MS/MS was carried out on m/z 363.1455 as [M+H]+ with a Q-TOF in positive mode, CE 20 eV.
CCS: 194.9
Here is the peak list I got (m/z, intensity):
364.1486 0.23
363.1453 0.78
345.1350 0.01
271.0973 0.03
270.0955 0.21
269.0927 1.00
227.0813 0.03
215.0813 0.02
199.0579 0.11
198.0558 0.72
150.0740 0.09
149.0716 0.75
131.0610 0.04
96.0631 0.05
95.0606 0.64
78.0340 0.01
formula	C20H18N4O3
smiles	c1cccc(NC(=O)CCNC(=O)c2ccc(Oc3cccnc3)cc2)n1
